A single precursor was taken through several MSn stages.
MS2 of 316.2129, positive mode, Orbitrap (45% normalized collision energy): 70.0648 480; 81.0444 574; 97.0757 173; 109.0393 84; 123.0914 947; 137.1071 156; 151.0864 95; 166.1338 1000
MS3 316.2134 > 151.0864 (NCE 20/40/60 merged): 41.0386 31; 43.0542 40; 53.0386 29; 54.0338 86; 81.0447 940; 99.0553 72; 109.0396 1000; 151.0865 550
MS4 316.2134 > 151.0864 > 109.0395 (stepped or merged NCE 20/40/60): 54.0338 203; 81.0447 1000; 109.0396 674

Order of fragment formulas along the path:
C17H26N5O+ -(C9H15N3)-> C8H11N2O+ -(C3H6)-> C5H5N2O+
1. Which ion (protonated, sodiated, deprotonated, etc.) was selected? [M+H]+
2. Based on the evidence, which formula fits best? C17H25N5O
3. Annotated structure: c1cn(C(C)C)nc1CC(=O)N1CCCC(c2ccnn2C)C1
